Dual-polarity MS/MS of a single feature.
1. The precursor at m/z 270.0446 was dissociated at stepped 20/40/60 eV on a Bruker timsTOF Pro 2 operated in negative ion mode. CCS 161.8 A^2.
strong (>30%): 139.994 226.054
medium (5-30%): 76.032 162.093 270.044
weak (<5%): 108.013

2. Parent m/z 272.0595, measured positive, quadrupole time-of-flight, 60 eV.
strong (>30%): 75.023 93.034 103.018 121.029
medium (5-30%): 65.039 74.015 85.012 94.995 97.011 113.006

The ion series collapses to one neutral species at 271.0519 from 270.0446 as [M-H]-, 271.0522 from 272.0595 as [M+H]+.
{"formula": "C11H13NO5S", "fragments": "from the [M+H]+ precursor, 121.029 C7H5O2+, 103.018 C7H3O+, 93.034 C6H5O+, 75.023 C6H3+, 74.015 C6H2+", "smiles": "CN(C)C(=O)CS(=O)(=O)c1ccc(C(=O)O)cc1"}
